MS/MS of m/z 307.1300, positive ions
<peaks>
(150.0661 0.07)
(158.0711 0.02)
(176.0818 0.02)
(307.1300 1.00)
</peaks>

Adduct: [M+H]+
Neutral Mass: 306.1229
Formula: C16H14N6O
Precursor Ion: C16H15N6O+
Name: [3-PHENYL-5,6-DIHYDRO[1,2,4]TRIAZOLO[4,3-A]PYRAZIN-7(8H)-YL](2-PYRAZINYL)METHANONE
Smiles: O=C(c1cnccn1)N1CCn2c(nnc2-c2ccccc2)C1
Instrument: Orbitrap ID-X
Collision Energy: NCE 20%
